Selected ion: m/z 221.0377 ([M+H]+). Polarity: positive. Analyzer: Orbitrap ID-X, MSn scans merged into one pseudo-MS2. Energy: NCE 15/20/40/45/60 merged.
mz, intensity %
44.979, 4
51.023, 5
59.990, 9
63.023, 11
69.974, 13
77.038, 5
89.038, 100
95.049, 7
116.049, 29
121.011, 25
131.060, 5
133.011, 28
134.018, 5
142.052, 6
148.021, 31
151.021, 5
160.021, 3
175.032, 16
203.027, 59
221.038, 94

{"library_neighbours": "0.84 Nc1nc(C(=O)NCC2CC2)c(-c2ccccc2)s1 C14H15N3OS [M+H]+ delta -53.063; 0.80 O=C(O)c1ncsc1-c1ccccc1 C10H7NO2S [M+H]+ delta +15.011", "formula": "C10H8N2O2S", "precursor_ion": "C10H9N2O2S+", "fragments": "203.027 C10H7N2OS+, 175.032 C9H7N2S+, 160.021 C9H6NS+, 77.038 C6H5+", "neutral_losses": "H2O (water) to 203.027, CH2O2 (formic acid (or H2O + CO)) to 175.032", "smiles": "Nc1nc(C(=O)O)c(-c2ccccc2)s1"}
